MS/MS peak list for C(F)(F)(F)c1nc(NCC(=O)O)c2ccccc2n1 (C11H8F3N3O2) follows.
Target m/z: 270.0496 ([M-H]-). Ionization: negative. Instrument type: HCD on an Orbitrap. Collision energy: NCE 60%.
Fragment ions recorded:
               m/z  интенсивность (%)          отнесение
           68.9957                100               CF3-
          102.0350                 24
          127.0302                  8            C8H3N2-
          129.0460                  5            C8H5N2-
          139.0303                  4            C9H3N2-
          142.0410                 90            C8H4N3-
          159.0363                 26           C9H4FN2-
          179.0426                 17          C9H5F2N2-
          210.0283                 26          C9H3F3N3-
          226.0596                  7         C10H7F3N3-
